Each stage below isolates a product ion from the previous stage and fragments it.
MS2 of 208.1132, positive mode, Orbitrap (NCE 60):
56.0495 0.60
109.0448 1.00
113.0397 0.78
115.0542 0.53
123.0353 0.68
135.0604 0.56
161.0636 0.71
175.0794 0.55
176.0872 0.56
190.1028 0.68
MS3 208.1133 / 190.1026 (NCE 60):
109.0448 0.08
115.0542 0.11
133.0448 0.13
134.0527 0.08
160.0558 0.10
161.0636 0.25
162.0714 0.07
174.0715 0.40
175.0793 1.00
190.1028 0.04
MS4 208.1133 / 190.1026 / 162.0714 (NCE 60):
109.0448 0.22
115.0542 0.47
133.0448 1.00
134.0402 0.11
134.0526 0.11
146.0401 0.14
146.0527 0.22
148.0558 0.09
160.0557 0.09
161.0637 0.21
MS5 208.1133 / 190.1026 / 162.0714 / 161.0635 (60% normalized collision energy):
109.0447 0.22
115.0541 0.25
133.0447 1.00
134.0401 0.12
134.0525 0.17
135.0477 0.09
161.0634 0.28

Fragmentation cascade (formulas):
C12H15FNO+, minus H2O gives C12H13FN+, minus C2H4 gives C10H9FN+, minus H gives C10H8FN+
Precursor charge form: [M+H]+
What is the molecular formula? C12H14FNO
Write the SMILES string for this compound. CCC(=NO)C(C)=Cc1ccc(F)cc1
